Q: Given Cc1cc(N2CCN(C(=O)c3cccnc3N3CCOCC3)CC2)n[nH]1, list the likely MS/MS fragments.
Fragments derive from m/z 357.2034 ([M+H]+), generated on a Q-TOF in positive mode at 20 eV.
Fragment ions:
mass | Int. | label
:-: | :-: | :-:
145.076 | 6 | C9H9N2+
161.071 | 6 | C9H9N2O+
191.082 | 100 | C10H11N2O2+
357.204 | 67 | C18H25N6O2+
